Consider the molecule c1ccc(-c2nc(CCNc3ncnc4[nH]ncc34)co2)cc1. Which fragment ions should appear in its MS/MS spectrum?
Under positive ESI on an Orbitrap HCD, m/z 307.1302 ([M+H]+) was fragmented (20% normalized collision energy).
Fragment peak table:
MZ=136.062; rel=12; label=C5H6N5+
MZ=148.062; rel=8; label=C6H6N5+
MZ=160.076; rel=4; label=C10H10NO+
MZ=172.076; rel=73; label=C11H10NO+
MZ=307.130; rel=100; label=C16H15N6O+
